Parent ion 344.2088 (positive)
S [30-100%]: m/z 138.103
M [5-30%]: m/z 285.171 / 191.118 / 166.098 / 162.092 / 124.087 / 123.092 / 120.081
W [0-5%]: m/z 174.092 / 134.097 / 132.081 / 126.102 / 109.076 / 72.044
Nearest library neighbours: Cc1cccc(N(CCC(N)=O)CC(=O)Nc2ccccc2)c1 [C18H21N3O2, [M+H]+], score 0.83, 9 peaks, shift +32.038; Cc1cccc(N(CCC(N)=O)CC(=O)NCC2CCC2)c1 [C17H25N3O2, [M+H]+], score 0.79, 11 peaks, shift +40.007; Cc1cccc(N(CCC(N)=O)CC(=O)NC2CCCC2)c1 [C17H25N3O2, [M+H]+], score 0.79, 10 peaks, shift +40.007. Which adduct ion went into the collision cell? [M+H]+. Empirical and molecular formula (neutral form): C18H25N5O2. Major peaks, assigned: 138.103 C7H12N3+, 124.087 C6H10N3+, 120.081 C8H10N+. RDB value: 9. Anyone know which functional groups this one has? amide, aniline nitrogen, benzene ring, pyrazole. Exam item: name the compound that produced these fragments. 3-[(3-methylphenyl)({[(1,3,5-trimethyl-1H-pyrazol-4-yl)carbamoyl]methyl})amino]propanamide. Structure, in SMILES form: Cc1cccc(N(CCC(N)=O)CC(=O)Nc2c(C)nn(C)c2C)c1. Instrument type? Bruker timsTOF Pro 2. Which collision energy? 40 eV. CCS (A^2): 186.5.
